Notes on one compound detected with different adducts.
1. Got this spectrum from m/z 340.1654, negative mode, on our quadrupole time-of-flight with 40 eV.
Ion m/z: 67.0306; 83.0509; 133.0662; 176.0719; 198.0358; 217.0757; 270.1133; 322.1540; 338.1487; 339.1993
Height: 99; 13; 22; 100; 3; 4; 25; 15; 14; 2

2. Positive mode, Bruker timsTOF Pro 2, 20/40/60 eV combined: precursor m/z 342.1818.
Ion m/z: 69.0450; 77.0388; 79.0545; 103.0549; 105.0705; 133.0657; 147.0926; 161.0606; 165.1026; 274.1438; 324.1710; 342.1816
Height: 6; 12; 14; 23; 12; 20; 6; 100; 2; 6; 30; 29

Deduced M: 341.1727 from 340.1654 as [M-H]-; 341.1745 from 342.1818 as [M+H]+.
Formula: C19H23N3O3
Fragments: from the [M-H]- precursor, 322.1540 C19H20N3O2-, 176.0719 C10H10NO2-, 133.0662 C9H9O-, 83.0509 C5H7O-, 67.0306 C3H3N2-
Smiles: O=C(NC1CC(Cn2cccn2)CC1O)c1cccc2c1COCC2
